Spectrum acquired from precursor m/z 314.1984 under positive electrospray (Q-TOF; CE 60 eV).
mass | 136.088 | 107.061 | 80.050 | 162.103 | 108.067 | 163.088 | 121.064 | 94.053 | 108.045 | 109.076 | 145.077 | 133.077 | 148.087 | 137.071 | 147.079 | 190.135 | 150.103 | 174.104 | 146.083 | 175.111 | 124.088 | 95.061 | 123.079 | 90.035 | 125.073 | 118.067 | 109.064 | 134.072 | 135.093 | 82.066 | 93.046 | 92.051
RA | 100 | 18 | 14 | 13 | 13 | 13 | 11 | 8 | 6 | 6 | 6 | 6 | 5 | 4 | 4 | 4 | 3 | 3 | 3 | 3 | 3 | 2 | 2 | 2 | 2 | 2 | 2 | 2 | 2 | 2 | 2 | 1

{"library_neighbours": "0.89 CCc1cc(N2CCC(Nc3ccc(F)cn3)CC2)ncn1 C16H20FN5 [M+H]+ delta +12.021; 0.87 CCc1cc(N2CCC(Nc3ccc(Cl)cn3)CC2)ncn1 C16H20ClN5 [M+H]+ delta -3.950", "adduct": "[M+H]+", "candidate_formulas": "C17H23N5O (+2.8 ppm), C11H25F2N5O3 (-4.5 ppm), C12H23F4N5 (+6.9 ppm); 16 CHNOPSFCl formulas within 10 ppm", "formula": "C17H23N5O", "fragments": "163.088 C9H11N2O+, 162.103 C9H12N3+, 136.088 C7H10N3+, 108.067 C6H8N2+, 108.045 C6H6NO+, 107.061 C6H7N2+, 94.053 C5H6N2+, 80.050 C5H6N+", "smiles": "CCc1cc(N2CCC(Nc3cc(CO)ccn3)CC2)ncn1", "name": "(2-{[1-(6-ethylpyrimidin-4-yl)piperidin-4-yl]amino}pyridin-4-yl)methanol"}
